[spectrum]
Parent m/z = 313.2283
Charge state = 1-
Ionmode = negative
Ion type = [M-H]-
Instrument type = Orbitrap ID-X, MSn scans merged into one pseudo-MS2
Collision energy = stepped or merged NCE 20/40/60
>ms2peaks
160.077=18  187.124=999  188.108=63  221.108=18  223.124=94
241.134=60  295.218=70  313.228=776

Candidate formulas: C20H30N2O (-0.8 ppm), C15H30F4N2 (+3.4 ppm), C17H31FN2O2 (-4.4 ppm); 5 CHNOPSFCl formulas within 5 ppm. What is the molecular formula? C20H30N2O. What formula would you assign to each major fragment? 295.218 C20H27N2-, 241.134 C15H17N2O-, 223.124 C15H15N2-, 187.124 C12H15N2-. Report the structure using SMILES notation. CCCC(CCC)C(=O)Nc1c2c(nc3c1CCC3)CCCC2. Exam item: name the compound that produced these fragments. N-{1H,2H,3H,5H,6H,7H,8H-CYCLOPENTA[B]QUINOLIN-9-YL}-2-PROPYLPENTANAMIDE.
